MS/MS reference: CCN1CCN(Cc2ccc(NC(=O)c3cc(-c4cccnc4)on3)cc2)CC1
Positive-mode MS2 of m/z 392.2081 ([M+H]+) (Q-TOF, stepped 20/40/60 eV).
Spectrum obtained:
    106.0296|3
    107.0502|15
    115.1239|10 = C6H15N2+
    132.0454|54 = C8H6NO+
    173.0357|11 = C9H5N2O2+
    278.0936|100 = C16H12N3O2+
    392.2099|12 = C22H26N5O2+
